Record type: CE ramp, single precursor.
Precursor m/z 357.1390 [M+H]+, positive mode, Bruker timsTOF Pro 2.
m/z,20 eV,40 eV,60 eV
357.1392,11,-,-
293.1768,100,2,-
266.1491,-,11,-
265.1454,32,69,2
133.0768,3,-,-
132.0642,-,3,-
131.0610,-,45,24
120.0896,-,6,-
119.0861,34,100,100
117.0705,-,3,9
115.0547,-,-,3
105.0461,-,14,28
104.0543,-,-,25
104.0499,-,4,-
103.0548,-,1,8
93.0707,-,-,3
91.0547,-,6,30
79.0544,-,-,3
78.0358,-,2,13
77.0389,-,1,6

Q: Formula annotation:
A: C18H20N4O2S
Q: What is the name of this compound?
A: 2-{5-[(3,5-dimethylphenyl)methanesulfonyl]-4-ethyl-4H-1,2,4-triazol-3-yl}pyridine
Q: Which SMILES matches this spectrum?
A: CCn1c(-c2ccccn2)nnc1S(=O)(=O)Cc1cc(C)cc(C)c1
